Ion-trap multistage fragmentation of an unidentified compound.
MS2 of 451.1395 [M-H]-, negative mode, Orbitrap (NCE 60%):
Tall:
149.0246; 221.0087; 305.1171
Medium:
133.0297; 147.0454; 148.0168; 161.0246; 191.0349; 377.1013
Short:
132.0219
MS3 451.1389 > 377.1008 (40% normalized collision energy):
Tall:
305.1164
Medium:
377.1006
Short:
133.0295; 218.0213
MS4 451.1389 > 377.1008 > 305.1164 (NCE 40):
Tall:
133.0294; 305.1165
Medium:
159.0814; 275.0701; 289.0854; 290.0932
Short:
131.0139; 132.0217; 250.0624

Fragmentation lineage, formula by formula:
C25H23O8- -(C3H6O2)-> C22H17O6- -(C2O3)-> C20H17O3-
Formula: C25H24O8. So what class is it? Benzopyrans / 1-benzopyrans. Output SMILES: COC(=O)C1(Cc2ccc3c(c2)C=CC(C)(C)O3)OC(=O)C(OC)=C1c1ccc(O)c(O)c1.
